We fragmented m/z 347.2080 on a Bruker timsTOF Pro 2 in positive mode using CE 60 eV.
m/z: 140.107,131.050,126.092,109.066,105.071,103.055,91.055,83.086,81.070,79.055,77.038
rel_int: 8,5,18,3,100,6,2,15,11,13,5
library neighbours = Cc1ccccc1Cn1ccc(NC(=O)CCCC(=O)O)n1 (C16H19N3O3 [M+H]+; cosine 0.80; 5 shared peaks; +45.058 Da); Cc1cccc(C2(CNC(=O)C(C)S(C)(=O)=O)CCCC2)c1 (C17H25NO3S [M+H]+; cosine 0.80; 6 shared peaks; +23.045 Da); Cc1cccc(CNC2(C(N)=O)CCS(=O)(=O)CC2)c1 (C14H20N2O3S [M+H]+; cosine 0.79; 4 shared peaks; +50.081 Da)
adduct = [M+H]+
candidate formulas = C10H28ClFN8O2 (-0.2 ppm), C18H26N4O3 (+0.7 ppm), C12H27N8O2P (+3.7 ppm), C16H31N2O4P (-4.1 ppm), C15H30N4O3S (-9.1 ppm); 28 CHNOPSFCl formulas within 10 ppm
formula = C18H26N4O3
fragments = 140.107 C8H14NO+, 131.050 C9H7O+, 126.092 C7H12NO+, 105.071 C8H9+, 103.055 C8H7+, 83.086 C6H11+, 81.070 C6H9+, 79.055 C6H7+
diagnostic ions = 91.055 = benzyl/tropylium; 77.038 = phenyl
groups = amide, urea, benzene ring
smiles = CNC(=O)C1CCC(NC(=O)NCc2ccc(CC(N)=O)cc2)CC1
